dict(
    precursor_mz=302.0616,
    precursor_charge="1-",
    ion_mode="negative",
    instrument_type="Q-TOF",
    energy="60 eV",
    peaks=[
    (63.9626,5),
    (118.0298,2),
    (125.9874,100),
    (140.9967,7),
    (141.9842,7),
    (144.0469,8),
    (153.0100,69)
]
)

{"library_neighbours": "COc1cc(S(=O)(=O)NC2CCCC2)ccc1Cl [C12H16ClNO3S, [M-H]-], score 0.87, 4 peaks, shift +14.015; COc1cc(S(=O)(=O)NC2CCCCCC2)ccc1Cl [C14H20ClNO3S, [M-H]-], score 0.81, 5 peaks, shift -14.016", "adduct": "[M-H]-", "neutral_mass": "303.0696", "formula": "C13H18ClNO3S", "smiles": "COc1cc(S(=O)(=O)NC2CCCCC2)ccc1Cl"}
